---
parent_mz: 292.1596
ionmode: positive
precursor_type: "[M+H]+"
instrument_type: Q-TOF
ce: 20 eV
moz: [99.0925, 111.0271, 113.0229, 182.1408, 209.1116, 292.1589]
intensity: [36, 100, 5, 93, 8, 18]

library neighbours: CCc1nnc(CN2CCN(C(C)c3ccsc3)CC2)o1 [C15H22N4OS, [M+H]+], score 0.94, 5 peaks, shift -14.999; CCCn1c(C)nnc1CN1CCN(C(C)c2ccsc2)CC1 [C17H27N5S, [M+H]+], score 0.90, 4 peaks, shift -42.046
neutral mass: 291.1518
candidate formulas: C8H20F3N5O3 (+1.7 ppm), C14H21N5S (+1.9 ppm), C12H23FN3O2P (+3.9 ppm), C16H22ClN3 (+7.2 ppm); 16 CHNOPSFCl formulas within 10 ppm
formula: C14H21N5S
precursor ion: C14H22N5S+
fragments: 182.1408 C8H16N5+; 111.0271 C6H7S+; 99.0925 C5H11N2+
smiles: CC(c1ccsc1)N1CCN(Cc2ncnn2C)CC1
